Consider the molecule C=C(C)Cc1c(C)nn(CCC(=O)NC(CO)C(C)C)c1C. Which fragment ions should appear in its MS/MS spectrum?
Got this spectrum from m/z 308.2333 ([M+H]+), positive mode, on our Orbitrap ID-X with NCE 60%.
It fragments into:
{41.0384/3%|45.0333/3%|55.0176/41%|55.0540/19%|69.0695/22%|72.0441/25%|84.0442/2%|86.0961/33%|95.0601/5%|97.0757/6%|104.1068/17%|109.0760/4%|140.1069/15%|151.1230/100%|163.1232/14%}
